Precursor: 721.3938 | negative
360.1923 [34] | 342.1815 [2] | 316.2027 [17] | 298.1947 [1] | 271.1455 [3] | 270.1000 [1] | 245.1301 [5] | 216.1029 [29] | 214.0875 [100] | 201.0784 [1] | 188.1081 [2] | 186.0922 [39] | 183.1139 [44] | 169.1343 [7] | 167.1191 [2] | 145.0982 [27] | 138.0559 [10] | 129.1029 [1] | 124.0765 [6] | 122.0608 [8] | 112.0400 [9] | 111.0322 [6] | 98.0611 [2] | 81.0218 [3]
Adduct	[2M-H]-
Formula	C19H27N3O4
Smiles	c1cc(CN2CC(C(=O)N(CCN(C)C)CC(=O)O)CC2=O)ccc1C
Name	2-{N-[2-(dimethylamino)ethyl]-1-{1-[(4-methylphenyl)methyl]-5-oxopyrrolidin-3-yl}formamido}acetic acid
Instrument	Bruker timsTOF Pro 2
Collision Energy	60 eV
Ccs	262.6
